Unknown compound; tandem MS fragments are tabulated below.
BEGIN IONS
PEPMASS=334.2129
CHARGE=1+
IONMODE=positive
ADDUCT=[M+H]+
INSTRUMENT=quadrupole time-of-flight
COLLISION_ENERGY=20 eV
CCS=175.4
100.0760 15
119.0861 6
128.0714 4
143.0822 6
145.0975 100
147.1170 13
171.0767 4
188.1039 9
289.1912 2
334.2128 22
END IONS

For [M+H]+ the neutral molecule weighs 334.2129 - 1.0073 = 333.2056.
17 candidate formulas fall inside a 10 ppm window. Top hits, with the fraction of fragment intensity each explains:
C18H27N3O3 +1.1 ppm, 100%
C15H28FN3O4 -2.3 ppm, 88%
C12H28N7O2P +4.2 ppm, 100%
C11H24FN9O2 +5.8 ppm, 95%
C15H31N3O3S -9.0 ppm, 87%
Tie-break: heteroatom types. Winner C18H27N3O3 (+1.1 ppm, RDBE 7); runner-up C12H28N7O2P needs more element kinds.
Reading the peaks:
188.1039 C7H14N3O3+, loss of C11H14
147.1170 C11H15+, loss of C7H13N3O3
145.0975 C6H13N2O2+, loss of C12H15NO
143.0822 C6H11N2O2+, loss of C12H17NO
128.0714 C6H10NO2+, loss of C12H18N2O
119.0861 C9H11+, loss of C9H17N3O3
100.0760 C5H10NO+, loss of C13H18N2O2; methylene-morpholinium
Structural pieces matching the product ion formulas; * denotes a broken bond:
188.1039 *NC(=O)N1CC(C)OC(C(N)=O)C1
147.1170 *C(C)Cc1cc(C)cc(C)c1
145.0975 *N1CC(C)OC(C(N)=O)C1
143.0822 *N1CC(C)OC(C(N)=O)C1
Conclusion: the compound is Cc1cc(C)cc(CC(C)NC(=O)N2CC(C)OC(C(N)=O)C2)c1, formula C18H27N3O3.
